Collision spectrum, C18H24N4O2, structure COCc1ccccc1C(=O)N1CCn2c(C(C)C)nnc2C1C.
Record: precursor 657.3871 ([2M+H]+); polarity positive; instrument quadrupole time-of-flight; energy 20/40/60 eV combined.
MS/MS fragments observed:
+++, over 30%: [329.198 [C18H25N4O2+]]
++, 5 to 30%: [297.172 [C17H21N4O+]]
+, up to 5%: [151.065 [C8H9NO2+]]
